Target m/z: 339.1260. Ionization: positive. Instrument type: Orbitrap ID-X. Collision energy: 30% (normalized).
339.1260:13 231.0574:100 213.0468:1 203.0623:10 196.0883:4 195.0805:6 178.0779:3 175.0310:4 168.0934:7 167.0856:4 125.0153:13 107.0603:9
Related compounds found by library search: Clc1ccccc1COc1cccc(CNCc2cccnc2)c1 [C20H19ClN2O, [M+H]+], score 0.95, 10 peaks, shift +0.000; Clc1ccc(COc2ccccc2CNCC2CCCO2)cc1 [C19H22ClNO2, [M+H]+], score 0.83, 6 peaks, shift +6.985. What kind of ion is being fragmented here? [M+H]+. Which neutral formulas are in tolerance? C20H19ClN2O (+0.4 ppm), C18H23FOS2 (+3.8 ppm), C18H18N4OS (-4.2 ppm); 37 CHNOPSFCl formulas within 5 ppm. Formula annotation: C20H19ClN2O. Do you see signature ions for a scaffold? 125.0153 = chlorobenzyl. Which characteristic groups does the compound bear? secondary amine, benzene ring, pyridine, aryl chloride. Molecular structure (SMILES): Clc1ccc(COc2cccc(CNCc3ccccn3)c2)cc1.
